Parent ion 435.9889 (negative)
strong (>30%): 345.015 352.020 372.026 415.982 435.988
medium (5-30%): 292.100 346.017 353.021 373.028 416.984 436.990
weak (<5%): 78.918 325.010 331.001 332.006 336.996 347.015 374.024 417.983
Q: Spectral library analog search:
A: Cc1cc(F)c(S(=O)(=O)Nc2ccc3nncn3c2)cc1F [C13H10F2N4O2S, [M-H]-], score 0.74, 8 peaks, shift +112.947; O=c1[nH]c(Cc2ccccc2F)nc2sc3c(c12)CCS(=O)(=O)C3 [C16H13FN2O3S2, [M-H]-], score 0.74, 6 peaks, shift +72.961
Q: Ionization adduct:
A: [M-H]-
Q: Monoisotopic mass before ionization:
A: 436.9957
Q: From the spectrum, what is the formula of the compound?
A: C16H13BrFN5O2S
Q: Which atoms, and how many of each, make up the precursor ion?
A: C16H12BrFN5O2S-
Q: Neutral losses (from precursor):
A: FH (hydrogen fluoride) to 415.982
Q: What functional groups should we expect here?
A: nitrile, sulfonamide, benzene ring, pyridine, aryl fluoride, aryl bromide
Q: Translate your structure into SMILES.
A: CC(C)c1nnc2ccc(NS(=O)(=O)c3cc(Br)c(C#N)cc3F)cn12
Q: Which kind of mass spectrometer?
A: Bruker timsTOF Pro 2
Q: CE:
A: 20 eV
Q: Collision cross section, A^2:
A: 186.7
